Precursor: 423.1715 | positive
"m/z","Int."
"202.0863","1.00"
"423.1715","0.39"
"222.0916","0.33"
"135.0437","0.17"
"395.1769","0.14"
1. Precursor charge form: [M+H-H2O]+
2. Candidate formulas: C16H27ClF2N6O4 (-0.6 ppm), C26H29ClO4 (-1.5 ppm), C27H24N2O4 (+2.7 ppm); 101 CHNOPSFCl formulas within 5 ppm
3. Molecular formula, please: C27H24N2O4
4. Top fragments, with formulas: 395.1769 C26H23N2O2+; 222.0916 C15H12NO+; 202.0863 C12H12NO2+; 135.0437 C8H7O2+
5. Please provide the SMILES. COc1ccc(-c2nc(CN3C(=O)C(O)(c4ccc(C)cc4)c4ccccc43)c(C)o2)cc1
6. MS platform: Orbitrap ID-X
7. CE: 20% (normalized)
